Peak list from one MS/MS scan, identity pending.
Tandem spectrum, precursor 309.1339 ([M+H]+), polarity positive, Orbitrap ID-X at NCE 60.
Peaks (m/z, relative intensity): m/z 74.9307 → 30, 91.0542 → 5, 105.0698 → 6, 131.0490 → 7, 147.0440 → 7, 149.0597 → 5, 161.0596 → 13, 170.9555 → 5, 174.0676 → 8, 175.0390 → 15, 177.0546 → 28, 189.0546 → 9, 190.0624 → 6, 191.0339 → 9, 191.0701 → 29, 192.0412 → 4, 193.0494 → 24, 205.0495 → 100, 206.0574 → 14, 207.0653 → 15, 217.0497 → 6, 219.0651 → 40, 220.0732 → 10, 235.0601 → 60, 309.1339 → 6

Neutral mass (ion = [M+H]+): 309.1339 - 1.0073 = 308.1266 Da.
Accurate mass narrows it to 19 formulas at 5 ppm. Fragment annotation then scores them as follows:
C16H20O6 +2.1 ppm, 90%
C10H13FN10O +2.7 ppm, 17%
C14H22F2O3S +2.8 ppm, 71%
C11H21ClN4O4 +4.8 ppm, 18%
Most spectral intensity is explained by C16H20O6; it sits at +2.1 ppm with RDBE 7.
Explained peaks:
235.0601 C12H11O5+, loss of C4H10O
219.0651 C12H11O4+, loss of C4H10O2
207.0653 C11H11O4+, loss of C5H10O2
206.0574 C11H10O4+, loss of C5H11O2
205.0495 C11H9O4+, loss of C5H12O2
193.0494 C10H9O4+, loss of C6H12O2
191.0701 C11H11O3+, loss of C5H10O3
177.0546 C10H9O3+, loss of C6H12O3
175.0390 C10H7O3+, loss of C6H14O3
Suggested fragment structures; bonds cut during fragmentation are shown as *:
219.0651 *Cc1c(OC)cc2oc(=O)ccc2c1OC
207.0653 *c1c(OC)cc2oc(=O)ccc2c1OC
206.0574 *c1c(OC)cc2oc(=O)ccc2c1OC
205.0495 *c1c(OC)cc2oc(=O)ccc2c1OC
Biosynthetic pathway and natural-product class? Shikimates and Phenylpropanoids / Coumarins
Compound: Ent-toddalolactone. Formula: C16H20O6. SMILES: C(O)(Cc1c(OC)cc2oc(=O)ccc2c1OC)C(C)(C)O.
Because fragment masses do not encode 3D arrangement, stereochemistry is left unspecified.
